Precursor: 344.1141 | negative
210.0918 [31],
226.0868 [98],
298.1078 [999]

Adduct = [M+HCOO]-
Formula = C17H17NO4
Precursor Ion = C18H18NO6-
Fragments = 298.1078 C17H16NO4-; 226.0868 C14H12NO2-; 210.0918 C14H12NO-
Smiles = c1(C(=O)O)cccc(CNC(=O)c2ccc(OCC)cc2)c1
Instrument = Orbitrap ID-X
Collision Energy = NCE 20
